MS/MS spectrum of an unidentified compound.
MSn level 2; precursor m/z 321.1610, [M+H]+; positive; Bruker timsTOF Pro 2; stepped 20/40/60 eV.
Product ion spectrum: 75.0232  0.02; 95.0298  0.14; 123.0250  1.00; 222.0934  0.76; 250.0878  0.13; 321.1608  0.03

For [M+H]+ the neutral molecule weighs 321.1610 - 1.0073 = 320.1537.
Of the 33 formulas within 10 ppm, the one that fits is C17H21FN2O3 (+0.3 ppm, RDBE 8).
Explaining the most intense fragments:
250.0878 C13H13FNO3+, loss of pyrrolidine (C4H9N)
222.0934 C12H13FNO2+, loss of C5H9NO
123.0250 C7H4FO+, loss of C10H18N2O2
95.0298 C6H4F+, loss of C11H18N2O3
Portions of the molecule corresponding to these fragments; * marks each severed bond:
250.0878 *C(=O)C1CC(OC)CN1C(=O)c1ccccc1F
222.0934 *C1CC(OC)CN1C(=O)c1ccccc1F
123.0250 *C(=O)c1ccccc1F
95.0298 *c1ccccc1F
Identified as COC1CC(C(=O)N2CCCC2)N(C(=O)c2ccccc2F)C1 (molecular formula C17H21FN2O3).
